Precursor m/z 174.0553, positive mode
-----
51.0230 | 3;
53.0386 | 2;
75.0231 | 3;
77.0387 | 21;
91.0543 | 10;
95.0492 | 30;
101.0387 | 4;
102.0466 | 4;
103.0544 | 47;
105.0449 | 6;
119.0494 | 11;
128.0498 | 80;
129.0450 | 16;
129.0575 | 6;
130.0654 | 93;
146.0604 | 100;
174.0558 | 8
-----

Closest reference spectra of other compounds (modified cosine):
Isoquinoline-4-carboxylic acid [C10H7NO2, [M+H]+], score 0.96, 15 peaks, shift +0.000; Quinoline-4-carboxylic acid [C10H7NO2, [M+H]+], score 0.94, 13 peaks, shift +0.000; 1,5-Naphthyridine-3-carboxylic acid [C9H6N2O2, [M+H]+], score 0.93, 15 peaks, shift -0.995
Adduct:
[M+H]+
Formula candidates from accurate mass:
C10H7NO2 (+2.0 ppm), C5H10F3NS (-3.4 ppm), C7H8FNO3 (-4.6 ppm)
Anyone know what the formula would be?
C10H7NO2
Do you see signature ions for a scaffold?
77.0387 = phenyl
Groups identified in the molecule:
carboxylic acid; benzene ring; pyridine
Q: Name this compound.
Quinoline-3-carboxylic acid
Deduced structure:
O=C(O)c1cnc2ccccc2c1
Occurrence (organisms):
Portulaca oleracea
Instrument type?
Orbitrap ID-X
Collision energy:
60% (normalized)
